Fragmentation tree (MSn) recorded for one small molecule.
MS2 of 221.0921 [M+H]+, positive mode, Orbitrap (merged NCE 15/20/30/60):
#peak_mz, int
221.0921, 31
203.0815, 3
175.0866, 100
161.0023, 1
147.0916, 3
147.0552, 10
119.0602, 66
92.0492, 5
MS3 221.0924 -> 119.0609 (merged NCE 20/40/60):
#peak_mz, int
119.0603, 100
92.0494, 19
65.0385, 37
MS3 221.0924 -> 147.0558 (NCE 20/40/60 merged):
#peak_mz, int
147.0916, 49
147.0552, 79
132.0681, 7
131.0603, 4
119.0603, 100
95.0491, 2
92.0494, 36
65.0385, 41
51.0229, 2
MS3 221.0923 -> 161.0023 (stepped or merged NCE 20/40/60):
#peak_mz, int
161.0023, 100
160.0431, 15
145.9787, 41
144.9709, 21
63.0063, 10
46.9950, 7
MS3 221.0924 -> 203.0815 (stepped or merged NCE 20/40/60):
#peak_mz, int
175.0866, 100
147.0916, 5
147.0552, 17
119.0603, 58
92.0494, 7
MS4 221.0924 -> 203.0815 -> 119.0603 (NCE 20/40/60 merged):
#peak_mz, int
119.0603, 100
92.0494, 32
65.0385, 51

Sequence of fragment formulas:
C11H13N2O3+ -(C4H6O3)-> C7H7N2+
C11H13N2O3+ -(C3H6O2)-> C8H7N2O+
C11H13N2O3+ -(H2O)-> C11H11N2O2+ -(C4H4O2)-> C7H7N2+
FORMULA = C11H12N2O3
SMILES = CCn1c(=O)n(CC(=O)O)c2ccccc21
